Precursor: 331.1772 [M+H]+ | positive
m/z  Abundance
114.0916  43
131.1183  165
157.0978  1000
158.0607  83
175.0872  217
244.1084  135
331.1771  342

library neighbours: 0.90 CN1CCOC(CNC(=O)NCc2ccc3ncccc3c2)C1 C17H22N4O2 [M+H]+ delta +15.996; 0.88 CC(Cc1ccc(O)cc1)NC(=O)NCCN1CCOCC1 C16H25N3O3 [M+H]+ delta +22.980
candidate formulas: C10H28ClN6O2P (-0.2 ppm), C11H28Cl2N6O (-0.7 ppm), C17H22N4O3 (+2.2 ppm), C17H30O2S2 (+3.6 ppm), C13H28ClFN2O4 (-6.8 ppm); 39 CHNOPSFCl formulas within 10 ppm
formula: C17H22N4O3
fragments: 244.1084 C13H14N3O2+; 175.0872 C10H11N2O+; 158.0607 C10H8NO+; 157.0978 C7H13N2O2+; 131.1183 C6H15N2O+
smiles: O=C(NCCN1CCOCC1)NCc1coc(-c2ccccc2)n1
instrument: Bruker timsTOF Pro 2
collision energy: 20 eV
ccs: 180.0
